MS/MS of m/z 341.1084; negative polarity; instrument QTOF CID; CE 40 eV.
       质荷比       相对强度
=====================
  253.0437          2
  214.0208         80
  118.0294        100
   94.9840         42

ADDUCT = [M-H]-
FORMULA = C17H18N4O2S
SMILES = CCC1(Cn2cc(-c3csc(-c4ccccc4O)n3)nn2)COC1
NAME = 2-(4-{1-[(3-ethyloxetan-3-yl)methyl]-1H-1,2,3-triazol-4-yl}-1,3-thiazol-2-yl)phenol
